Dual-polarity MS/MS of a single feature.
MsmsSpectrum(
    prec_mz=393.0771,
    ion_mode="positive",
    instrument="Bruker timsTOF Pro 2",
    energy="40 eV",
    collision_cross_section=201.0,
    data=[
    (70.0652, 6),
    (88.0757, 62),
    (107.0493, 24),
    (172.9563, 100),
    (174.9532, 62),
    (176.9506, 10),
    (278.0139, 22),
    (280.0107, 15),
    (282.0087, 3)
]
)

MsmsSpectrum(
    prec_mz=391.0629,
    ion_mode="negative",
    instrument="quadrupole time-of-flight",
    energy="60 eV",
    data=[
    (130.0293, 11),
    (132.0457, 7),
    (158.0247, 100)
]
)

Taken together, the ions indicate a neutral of 392.0698 from 393.0771 as [M+H]+; 392.0702 from 391.0629 as [M-H]-.
Question: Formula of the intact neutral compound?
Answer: C19H18Cl2N2O3
Question: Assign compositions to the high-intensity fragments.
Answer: from the [M+H]+ precursor, 278.0139 C14H10Cl2NO+, 172.9563 C7H3Cl2O+, 88.0757 C4H10NO+, 70.0652 C4H8N+
Question: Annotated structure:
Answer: O=C(Nc1ccc(CC(=O)N2CCOCC2)cc1)c1cc(Cl)ccc1Cl
Question: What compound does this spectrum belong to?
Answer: 2,5-dichloro-N-{4-[2-(morpholin-4-yl)-2-oxoethyl]phenyl}benzamide
